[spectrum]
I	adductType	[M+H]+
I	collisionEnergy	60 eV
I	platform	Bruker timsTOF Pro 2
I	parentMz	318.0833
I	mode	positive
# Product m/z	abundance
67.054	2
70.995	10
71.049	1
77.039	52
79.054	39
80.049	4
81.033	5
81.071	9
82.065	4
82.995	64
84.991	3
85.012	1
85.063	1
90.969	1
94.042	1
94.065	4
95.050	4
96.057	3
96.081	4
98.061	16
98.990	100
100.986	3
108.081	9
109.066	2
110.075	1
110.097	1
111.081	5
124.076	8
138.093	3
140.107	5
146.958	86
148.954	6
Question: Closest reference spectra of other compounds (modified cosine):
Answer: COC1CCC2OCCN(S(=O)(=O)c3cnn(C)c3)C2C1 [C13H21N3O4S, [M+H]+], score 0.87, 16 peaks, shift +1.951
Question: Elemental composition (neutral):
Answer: C13H19NO4S2
Question: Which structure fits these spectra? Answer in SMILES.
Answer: COC1CCC2OCCN(S(=O)(=O)c3cccs3)C2C1
Question: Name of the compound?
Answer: 6-methoxy-4-(thiophene-2-sulfonyl)-octahydro-2H-1,4-benzoxazine
